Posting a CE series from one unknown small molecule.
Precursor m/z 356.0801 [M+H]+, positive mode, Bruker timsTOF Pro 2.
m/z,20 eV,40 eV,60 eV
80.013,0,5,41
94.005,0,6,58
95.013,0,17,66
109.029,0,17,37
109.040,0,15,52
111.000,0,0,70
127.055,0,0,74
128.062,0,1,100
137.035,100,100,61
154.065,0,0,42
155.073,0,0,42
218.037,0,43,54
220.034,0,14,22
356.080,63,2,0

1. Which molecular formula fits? C18H14ClN3O3
2. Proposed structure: Cn1nc(C(=O)Nc2ccc(Oc3ccccc3Cl)cc2)ccc1=O
